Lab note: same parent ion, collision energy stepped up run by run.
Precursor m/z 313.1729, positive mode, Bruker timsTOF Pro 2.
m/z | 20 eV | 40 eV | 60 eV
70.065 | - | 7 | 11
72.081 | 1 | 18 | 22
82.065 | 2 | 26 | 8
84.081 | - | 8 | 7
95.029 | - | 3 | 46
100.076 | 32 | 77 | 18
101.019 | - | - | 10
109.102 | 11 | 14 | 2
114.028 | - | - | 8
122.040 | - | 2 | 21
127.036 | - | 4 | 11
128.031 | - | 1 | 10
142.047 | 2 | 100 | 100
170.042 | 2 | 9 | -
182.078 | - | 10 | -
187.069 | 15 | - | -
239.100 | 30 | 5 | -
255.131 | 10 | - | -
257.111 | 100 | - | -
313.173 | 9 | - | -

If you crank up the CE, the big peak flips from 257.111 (C12H15F2N2O2+) to 142.047 (C7H6F2N+).
Question: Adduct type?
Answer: [M+H]+
Question: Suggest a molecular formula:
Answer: C16H22F2N2O2
Question: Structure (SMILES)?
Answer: CC1(C)CC(NCC(=O)Nc2cc(F)ccc2F)C(C)(C)O1
